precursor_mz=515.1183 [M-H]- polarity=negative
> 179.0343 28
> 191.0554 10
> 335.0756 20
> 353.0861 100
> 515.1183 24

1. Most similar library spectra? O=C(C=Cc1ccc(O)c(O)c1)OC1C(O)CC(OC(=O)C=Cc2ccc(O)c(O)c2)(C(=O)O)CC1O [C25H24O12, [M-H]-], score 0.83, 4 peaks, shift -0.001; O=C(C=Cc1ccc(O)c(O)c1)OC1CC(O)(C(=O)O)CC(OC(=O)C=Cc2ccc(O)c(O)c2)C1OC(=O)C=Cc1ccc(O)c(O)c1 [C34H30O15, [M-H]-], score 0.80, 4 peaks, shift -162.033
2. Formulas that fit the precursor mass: C20H29N4O6PS2 (-2.0 ppm), C25H24O12 (-2.3 ppm), C24H22ClF5N2O3 (+3.2 ppm), C21H26ClF5N2O3S (-3.3 ppm); 287 CHNOPSFCl formulas within 5 ppm
3. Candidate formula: C25H24O12
4. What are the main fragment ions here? 353.0861 C16H17O9-; 335.0756 C16H15O8-; 191.0554 C7H11O6-; 179.0343 C9H7O4-
5. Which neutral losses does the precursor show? C9H6O3 (a caffeoyl unit) to 353.0861
6. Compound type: Organooxygen compounds / Alcohols and polyols
7. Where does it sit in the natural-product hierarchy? Shikimates and Phenylpropanoids / Phenylpropanoids (C6-C3)
8. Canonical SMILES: O=C(C=Cc1ccc(O)c(O)c1)OC1CC(OC(=O)C=Cc2ccc(O)c(O)c2)(C(=O)O)CC(O)C1O
9. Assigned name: Cynarin
10. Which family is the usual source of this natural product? Asteraceae
11. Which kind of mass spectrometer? Orbitrap ID-X
12. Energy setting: NCE 20
